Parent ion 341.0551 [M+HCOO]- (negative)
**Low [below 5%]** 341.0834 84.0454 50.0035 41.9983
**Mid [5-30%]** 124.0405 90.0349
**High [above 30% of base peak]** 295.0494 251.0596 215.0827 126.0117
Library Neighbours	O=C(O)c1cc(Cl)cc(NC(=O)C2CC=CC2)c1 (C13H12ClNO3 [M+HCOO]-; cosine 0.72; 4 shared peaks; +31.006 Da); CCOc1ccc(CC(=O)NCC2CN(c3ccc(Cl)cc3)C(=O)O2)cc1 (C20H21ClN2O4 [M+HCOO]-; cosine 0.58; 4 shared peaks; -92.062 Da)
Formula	C13H13ClN2O4
Precursor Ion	C14H14ClN2O6-
Fragments	295.0494 C13H12ClN2O4-; 251.0596 C12H12ClN2O2-; 215.0827 C12H11N2O2-; 126.0117 C6H5ClN-; 124.0405 C6H6NO2-; 90.0349 C6H4N-
Neutral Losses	CH2O2 (formic acid from the adduct) to 295.0494
Smiles	O=C(CNC(=O)C1CC1)Nc1ccc(Cl)c(C(=O)O)c1
Instrument	Orbitrap ID-X, MSn scans merged into one pseudo-MS2
Collision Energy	NCE 15/20/40/60 merged
